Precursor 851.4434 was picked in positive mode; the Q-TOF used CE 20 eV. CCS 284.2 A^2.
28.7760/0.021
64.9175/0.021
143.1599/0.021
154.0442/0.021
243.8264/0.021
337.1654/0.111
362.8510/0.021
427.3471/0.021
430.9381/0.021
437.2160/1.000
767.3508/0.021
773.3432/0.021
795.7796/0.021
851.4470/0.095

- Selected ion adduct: [2M+Na]+
- Which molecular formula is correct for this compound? C22H30N4O4
- Peak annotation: 437.2160 C22H30N4NaO4+; 337.1654 C19H21N4O2+
- Present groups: carbamate, pyridine, piperidine
- Predicted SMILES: c12c(-c3noc(C4CCN(C(=O)OC(C)(C)C)C(C)C4)n3)c(=O)cc(C)n1CCC2
